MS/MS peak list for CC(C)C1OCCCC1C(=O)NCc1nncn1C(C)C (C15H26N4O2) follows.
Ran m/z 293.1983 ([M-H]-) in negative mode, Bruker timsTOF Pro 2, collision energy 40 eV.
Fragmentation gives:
S, >30%: m/z 97.0520 [C3H5N4-]	170.1185 [C9H16NO2-]	251.1506 [C12H19N4O2-]
M, 5-30%: m/z 98.0370
